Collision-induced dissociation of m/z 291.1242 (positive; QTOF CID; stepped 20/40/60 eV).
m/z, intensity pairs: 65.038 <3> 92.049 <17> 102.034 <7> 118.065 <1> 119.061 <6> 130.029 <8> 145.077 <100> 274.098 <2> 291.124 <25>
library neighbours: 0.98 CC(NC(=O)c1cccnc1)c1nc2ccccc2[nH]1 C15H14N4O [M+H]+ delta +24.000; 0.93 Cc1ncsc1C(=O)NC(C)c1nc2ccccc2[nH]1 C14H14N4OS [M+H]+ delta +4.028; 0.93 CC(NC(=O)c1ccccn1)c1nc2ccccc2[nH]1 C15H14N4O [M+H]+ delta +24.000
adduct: [M+H]+
formula: C17H14N4O
smiles: CC(NC(=O)c1ccc(C#N)cc1)c1nc2ccccc2[nH]1
